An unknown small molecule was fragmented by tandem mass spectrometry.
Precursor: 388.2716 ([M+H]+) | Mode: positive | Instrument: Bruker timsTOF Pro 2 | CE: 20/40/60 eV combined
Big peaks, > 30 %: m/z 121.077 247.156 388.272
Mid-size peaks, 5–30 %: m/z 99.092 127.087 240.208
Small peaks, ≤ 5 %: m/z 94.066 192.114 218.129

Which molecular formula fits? C21H33N5O2
Annotated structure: C(C(=O)N(C)C1CCCCC1)N1CCN(C(=O)C2CCc3[nH]ncc3C2)CC1
